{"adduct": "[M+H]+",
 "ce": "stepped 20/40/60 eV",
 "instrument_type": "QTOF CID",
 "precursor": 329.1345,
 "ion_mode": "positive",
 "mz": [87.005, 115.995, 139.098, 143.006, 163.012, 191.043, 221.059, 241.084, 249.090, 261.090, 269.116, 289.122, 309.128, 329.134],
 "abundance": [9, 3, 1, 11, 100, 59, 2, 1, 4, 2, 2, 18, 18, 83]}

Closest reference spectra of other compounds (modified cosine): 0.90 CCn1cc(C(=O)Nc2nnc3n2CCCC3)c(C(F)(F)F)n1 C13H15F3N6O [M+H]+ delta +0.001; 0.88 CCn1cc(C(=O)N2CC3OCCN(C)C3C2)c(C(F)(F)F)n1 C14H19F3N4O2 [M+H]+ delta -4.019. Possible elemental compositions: C13H15F3N6O (+3.9 ppm), C13H25ClO7 (-5.1 ppm), C12H25FN2O3S2 (-5.6 ppm), C9H22Cl2N8O (-6.5 ppm), C12H17FN6O4 (-7.0 ppm); 59 CHNOPSFCl formulas within 10 ppm. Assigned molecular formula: C13H15F3N6O. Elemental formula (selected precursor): C13H16F3N6O+. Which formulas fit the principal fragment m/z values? 309.128 C13H15F2N6O+, 289.122 C13H14FN6O+, 191.043 C7H6F3N2O+, 163.012 C5H2F3N2O+, 143.006 C5HF2N2O+. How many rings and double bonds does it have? 8. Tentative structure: CCn1cc(C(=O)Nc2nnc(C)n2C2CC2)c(C(F)(F)F)n1.
